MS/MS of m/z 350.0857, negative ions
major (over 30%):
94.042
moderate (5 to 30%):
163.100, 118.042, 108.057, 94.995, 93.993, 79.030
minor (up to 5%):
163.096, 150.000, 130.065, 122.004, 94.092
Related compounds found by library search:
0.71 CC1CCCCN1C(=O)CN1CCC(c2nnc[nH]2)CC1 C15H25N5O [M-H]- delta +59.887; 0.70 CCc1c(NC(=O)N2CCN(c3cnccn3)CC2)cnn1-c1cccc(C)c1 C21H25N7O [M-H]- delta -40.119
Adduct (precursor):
[M-H]-
Monoisotopic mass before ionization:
351.0921
Which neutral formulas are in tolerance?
C15H18ClN5OS (+2.6 ppm), C14H20Cl2FN3O2 (+3.7 ppm), C7H14ClF4N9O (-4.6 ppm), C14H17ClF3N3O2 (-9.0 ppm); 96 CHNOPSFCl formulas within 10 ppm
Top-ranked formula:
C15H18ClN5OS
Give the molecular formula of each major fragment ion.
118.042 C6H4N3-, 108.057 C5H6N3-, 94.995 C5H3S-, 94.042 C4H4N3-, 79.030 C4H3N2-
Top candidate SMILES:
O=C(NCCc1ccc(Cl)s1)N1CCN(c2cnccn2)CC1
Known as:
N-[2-(5-chlorothiophen-2-yl)ethyl]-4-(pyrazin-2-yl)piperazine-1-carboxamide
Instrument:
Bruker timsTOF Pro 2
Collision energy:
60 eV
Collision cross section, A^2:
185.8
